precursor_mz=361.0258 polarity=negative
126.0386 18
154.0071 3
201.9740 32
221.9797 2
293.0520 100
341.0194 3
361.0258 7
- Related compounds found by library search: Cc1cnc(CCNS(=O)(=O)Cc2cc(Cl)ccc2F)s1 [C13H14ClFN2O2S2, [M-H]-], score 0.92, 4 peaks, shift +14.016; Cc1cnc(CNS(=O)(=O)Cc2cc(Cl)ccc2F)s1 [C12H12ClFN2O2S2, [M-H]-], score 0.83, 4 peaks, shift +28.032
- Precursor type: [M-H]-
- Write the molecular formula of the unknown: C14H16ClFN2O2S2
- Exercise: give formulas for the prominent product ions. 341.0194 C14H14ClN2O2S2-, 201.9740 C7H5ClNO2S-, 126.0386 C6H8NS-
- Identify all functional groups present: sulfonamide; benzene ring; thiazole; aryl fluoride; aryl chloride
- Elucidated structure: Clc1ccc(F)c(CS(=O)(=O)NCCc2ncc(CC)s2)c1
- MS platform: Bruker timsTOF Pro 2
- Which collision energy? 20 eV
- Collision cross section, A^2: 179.2
